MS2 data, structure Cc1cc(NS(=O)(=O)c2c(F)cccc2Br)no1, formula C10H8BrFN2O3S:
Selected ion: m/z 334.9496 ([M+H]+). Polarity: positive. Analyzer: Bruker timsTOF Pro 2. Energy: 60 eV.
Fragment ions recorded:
94.0219/100(C6H3F+) 97.0394/9(C4H5N2O+) 133.0342/9 152.9340/8 160.9399/27 172.9406/43(C6H3BrF+) 188.9338/9 211.9524/14
Collision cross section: 155.7
